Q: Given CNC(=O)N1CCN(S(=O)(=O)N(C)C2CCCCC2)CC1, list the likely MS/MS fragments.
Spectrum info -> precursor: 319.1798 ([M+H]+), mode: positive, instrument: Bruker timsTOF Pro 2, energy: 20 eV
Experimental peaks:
87.0930 Th, 520
114.1287 Th, 165
144.1140 Th, 81
149.0389 Th, 161
180.0811 Th, 200
237.1024 Th, 36
262.1590 Th, 999
319.1801 Th, 64
